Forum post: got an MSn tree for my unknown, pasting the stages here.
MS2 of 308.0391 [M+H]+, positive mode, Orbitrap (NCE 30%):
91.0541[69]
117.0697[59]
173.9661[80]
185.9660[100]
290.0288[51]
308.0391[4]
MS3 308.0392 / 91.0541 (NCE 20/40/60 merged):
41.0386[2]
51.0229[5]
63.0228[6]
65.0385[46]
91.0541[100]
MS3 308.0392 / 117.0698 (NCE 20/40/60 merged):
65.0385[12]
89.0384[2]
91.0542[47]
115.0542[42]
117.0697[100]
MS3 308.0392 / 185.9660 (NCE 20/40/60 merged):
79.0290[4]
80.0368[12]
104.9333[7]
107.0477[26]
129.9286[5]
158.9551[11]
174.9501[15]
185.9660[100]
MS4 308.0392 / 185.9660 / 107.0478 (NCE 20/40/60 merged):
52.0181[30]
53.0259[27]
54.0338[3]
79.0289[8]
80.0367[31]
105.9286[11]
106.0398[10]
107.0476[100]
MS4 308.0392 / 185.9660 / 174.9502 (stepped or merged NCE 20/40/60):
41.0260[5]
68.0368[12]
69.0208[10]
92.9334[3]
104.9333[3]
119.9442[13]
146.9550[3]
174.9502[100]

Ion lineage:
C13H15BrN3O+, minus C6H8BrN3O gives C7H7+
C13H15BrN3O+, minus C4H6BrN3O gives C9H9+
C13H15BrN3O+, minus C8H10O gives C5H5BrN3+, minus Br gives C5H5N3+
Molecular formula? C13H14BrN3O
Annotated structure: OC(CNc1ncc(Br)cn1)Cc1ccccc1
Which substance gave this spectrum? 1-[(5-Bromopyrimidin-2-yl)amino]-3-phenylpropan-2-ol
